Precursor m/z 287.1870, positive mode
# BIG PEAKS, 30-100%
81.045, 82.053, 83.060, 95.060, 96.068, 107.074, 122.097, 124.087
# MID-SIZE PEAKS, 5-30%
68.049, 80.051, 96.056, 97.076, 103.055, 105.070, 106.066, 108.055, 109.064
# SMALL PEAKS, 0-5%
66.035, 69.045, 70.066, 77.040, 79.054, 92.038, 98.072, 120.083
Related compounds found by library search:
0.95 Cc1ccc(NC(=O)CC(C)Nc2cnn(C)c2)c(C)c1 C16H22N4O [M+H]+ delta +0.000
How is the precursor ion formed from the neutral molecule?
[M+H]+
Neutral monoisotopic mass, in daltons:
286.1794
What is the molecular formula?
C16H22N4O
Exercise: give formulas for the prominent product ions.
124.087 C6H10N3+; 122.097 C8H12N+; 107.074 C7H9N+; 95.060 C5H7N2+; 83.060 C4H7N2+
What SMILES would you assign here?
Cc1cccc(NC(=O)CC(C)Nc2cnn(C)c2)c1C
Which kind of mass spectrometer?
Bruker timsTOF Pro 2
CE:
60 eV
CCS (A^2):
173.0
